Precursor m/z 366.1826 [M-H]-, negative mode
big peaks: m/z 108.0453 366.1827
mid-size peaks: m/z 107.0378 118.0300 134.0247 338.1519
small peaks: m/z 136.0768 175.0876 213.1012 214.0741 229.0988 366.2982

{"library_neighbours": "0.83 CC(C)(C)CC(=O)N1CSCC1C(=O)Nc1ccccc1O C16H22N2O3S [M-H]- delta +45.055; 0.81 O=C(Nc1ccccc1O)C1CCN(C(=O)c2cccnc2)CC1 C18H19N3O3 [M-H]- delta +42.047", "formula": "C21H25N3O3", "fragments": "338.1519 C19H20N3O3-, 136.0768 C8H10NO-, 134.0247 C7H4NO2-, 118.0300 C7H4NO-, 108.0453 C6H6NO-, 107.0378 C6H5NO-", "neutral_losses": "C2H4 (ethylene) to 338.1519", "smiles": "CCOc1ccccc1NC(=O)C(C)Nc1cccc(N2CCCC2=O)c1", "instrument": "Bruker timsTOF Pro 2", "collision_energy": "stepped 20/40/60 eV", "ccs": "194.4"}
